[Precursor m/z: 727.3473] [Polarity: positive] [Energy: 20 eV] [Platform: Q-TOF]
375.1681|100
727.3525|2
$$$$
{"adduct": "[2M+Na]+", "formula": "C21H24N2O3", "fragments": "375.1681 C21H24N2NaO3+"}
